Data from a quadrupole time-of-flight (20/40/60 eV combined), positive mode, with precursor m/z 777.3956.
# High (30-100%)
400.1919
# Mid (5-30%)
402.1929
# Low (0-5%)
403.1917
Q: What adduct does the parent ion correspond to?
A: [2M+Na]+
Q: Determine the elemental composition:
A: C21H31NO3S
Q: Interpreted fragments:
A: 400.1919 C21H31NNaO3S+
